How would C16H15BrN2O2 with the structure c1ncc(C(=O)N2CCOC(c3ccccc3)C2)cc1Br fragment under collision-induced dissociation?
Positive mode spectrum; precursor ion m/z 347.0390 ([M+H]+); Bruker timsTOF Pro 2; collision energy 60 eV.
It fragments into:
185.955:100 "C6H5BrNO+"
157.961:90 "C5H5BrN+"
155.945:58 "C5H3BrN+"
91.055:47 "C7H7+"
79.042:64 "C5H5N+"
CCS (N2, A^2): 173.6
